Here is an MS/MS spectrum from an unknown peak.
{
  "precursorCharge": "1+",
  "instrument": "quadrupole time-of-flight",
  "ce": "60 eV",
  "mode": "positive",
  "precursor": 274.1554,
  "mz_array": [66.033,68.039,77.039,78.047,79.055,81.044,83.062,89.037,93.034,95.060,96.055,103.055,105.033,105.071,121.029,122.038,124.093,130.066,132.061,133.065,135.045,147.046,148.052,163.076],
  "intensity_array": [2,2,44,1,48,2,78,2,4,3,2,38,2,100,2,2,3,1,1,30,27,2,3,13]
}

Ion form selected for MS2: [M+H]+. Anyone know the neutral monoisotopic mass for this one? 273.1477. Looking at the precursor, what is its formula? C15H20N3O2+. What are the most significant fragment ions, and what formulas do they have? 105.071 C8H9+; 103.055 C8H7+; 83.062 C4H7N2+; 79.055 C6H7+; 77.039 C6H5+. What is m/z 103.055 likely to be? C8H7+. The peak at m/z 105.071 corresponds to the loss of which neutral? C7H11N3O2. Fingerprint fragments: 77.039 = phenyl. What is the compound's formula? C15H19N3O2. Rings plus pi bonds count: 8. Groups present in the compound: secondary amine, benzene ring, pyrazole. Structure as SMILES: Cn1nccc1CNC(C)(C)c1ccc2c(c1)OCO2.
